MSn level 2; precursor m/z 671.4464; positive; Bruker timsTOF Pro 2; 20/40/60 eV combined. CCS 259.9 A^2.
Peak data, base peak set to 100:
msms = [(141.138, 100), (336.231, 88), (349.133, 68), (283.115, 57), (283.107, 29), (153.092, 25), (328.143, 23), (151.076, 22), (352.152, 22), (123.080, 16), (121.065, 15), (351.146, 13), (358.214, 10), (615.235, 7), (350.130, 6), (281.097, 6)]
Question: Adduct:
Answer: [2M+H]+
Question: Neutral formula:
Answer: C18H29N3O3
Question: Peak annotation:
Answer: 141.138 C8H17N2+, 123.080 C8H11O+, 121.065 C8H9O+
Question: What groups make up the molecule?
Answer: methoxy, tertiary amine, urea, piperidine, piperazine, furan
Question: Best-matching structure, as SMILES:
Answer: COCCC(NC(=O)N1CCN2CCCCC2C1)c1ccc(C)o1
